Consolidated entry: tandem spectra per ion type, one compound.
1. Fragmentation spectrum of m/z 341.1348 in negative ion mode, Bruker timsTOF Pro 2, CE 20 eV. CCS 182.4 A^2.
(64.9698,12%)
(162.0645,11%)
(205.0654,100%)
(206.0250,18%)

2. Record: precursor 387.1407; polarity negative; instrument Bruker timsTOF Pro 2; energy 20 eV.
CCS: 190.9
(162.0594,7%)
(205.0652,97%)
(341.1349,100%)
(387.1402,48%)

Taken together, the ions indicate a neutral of 342.1421 from 341.1348 as [M-H]-, 342.1425 from 387.1407 as [M+HCOO]-.
{"formula": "C16H23FN2O3S", "fragments": "from the [M-H]- precursor, 205.0654 C7H13N2O3S-; 64.9698 HO2S-", "smiles": "c1(CC(C)NC(=O)NCC2CCS(=O)(=O)CC2)ccc(F)cc1"}
